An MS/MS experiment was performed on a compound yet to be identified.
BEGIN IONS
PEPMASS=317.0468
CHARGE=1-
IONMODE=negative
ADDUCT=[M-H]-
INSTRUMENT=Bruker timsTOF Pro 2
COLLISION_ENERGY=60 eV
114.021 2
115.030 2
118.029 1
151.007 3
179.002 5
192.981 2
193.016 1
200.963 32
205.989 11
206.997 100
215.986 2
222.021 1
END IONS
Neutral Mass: 318.0538
Precursor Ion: C13H15Cl2N2O3-
Fragments: 206.997 C9H4ClN2O2-, 205.989 C9H3ClN2O2-, 200.963 C7H3Cl2N2O-, 179.002 C8H4ClN2O-, 151.007 C7H4ClN2-
Formula: C13H16Cl2N2O3
Smiles: CC(=O)Nc1cc(Cl)c(NC(=O)COC(C)C)c(Cl)c1
